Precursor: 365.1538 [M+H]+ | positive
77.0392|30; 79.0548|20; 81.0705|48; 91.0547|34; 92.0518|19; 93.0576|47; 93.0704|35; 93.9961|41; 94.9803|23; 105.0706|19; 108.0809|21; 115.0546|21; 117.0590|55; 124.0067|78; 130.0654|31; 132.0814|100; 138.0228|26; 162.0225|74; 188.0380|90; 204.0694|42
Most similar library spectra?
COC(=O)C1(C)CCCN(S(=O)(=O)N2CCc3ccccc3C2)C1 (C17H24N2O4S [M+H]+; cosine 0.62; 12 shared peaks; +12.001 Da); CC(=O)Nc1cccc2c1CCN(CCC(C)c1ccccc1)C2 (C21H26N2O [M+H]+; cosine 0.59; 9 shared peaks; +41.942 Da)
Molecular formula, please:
C18H24N2O4S
Key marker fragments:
91.0547 = benzyl/tropylium; 77.0392 = phenyl
Putative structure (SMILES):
C12CCC(C(C(=O)OC)C1)N(S(=O)(=O)N1CCc3ccccc3C1)C2
MS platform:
Bruker timsTOF Pro 2
Which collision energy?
60 eV
CCS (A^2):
174.3
